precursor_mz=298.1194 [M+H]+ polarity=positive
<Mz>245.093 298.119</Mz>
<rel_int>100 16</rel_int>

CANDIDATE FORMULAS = C13H16FN3O4 (-1.2 ppm), C8H17ClFN7O2 (+1.7 ppm), C16H15N3O3 (+2.6 ppm), C13H22ClF2NS (-2.8 ppm), C11H15F4N3O2 (+7.0 ppm); 31 CHNOPSFCl formulas within 10 ppm
FORMULA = C16H15N3O3
FRAGMENTS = 245.093 C13H13N2O3+
GROUPS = nitrile; benzene ring
SMILES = N#CCCn1nc(-c2ccc3c(c2)OCCCO3)ccc1=O
INSTRUMENT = Bruker timsTOF Pro 2
COLLISION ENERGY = 20 eV
CCS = 173.8
